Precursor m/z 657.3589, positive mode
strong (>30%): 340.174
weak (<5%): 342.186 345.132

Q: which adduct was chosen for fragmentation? [2M+Na]+. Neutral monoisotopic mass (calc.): 317.1852. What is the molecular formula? C16H23N5O2. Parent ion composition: C32H46N10NaO4+. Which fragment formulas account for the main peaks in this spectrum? 340.174 C16H23N5NaO2+. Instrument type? Bruker timsTOF Pro 2. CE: 20 eV. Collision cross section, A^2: 244.6.
